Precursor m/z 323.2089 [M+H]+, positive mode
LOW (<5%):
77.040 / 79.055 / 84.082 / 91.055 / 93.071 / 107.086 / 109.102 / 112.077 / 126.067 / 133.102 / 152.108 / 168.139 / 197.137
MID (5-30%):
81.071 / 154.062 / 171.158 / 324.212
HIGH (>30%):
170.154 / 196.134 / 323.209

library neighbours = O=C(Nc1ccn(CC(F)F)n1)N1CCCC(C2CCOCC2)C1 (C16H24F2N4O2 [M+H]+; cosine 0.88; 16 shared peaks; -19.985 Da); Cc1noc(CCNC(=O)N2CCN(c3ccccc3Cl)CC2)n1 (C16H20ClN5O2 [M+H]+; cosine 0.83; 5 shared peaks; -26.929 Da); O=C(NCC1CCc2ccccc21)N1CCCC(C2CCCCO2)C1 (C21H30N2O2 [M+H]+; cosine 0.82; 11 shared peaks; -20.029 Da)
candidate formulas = C16H26N4O3 (+3.5 ppm), C14H28F2N4S (+4.2 ppm), C11H27ClN8O (+6.2 ppm); 18 CHNOPSFCl formulas within 10 ppm
formula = C16H26N4O3
fragments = 196.134 C11H18NO2+; 170.154 C10H20NO+; 168.139 C10H18NO+; 154.062 C6H8N3O2+; 112.077 C6H10NO+; 93.071 C7H9+; 84.082 C5H10N+; 81.071 C6H9+
name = N-(3-methoxy-1-methyl-1H-pyrazol-4-yl)-3-(oxan-4-yl)piperidine-1-carboxamide
smiles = COc1nn(C)cc1NC(=O)N1CCCC(C2CCOCC2)C1
instrument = Bruker timsTOF Pro 2
collision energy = 20/40/60 eV combined
